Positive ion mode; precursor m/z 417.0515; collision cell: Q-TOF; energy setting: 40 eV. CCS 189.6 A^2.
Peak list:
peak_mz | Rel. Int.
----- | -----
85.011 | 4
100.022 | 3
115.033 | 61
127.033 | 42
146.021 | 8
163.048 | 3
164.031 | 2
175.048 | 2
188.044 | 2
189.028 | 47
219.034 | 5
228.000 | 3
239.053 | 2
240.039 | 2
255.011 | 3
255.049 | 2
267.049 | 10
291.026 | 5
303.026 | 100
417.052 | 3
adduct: [M+H]+
neutral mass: 416.0434
precursor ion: C15H13ClF3N6OS+
fragments: 219.034 C9H7N4OS+, 146.021 C6H3F3N+, 127.033 C5H7N2S+, 115.033 C4H7N2S+
formula: C15H12ClF3N6OS
rdbe: 11
groups: aniline nitrogen, pyridine, thiazole, trifluoromethyl, aryl chloride
smiles: c1(=O)c(Cl)c(NCCc2csc(N)n2)cnn1-c1ccc(C(F)(F)F)cn1
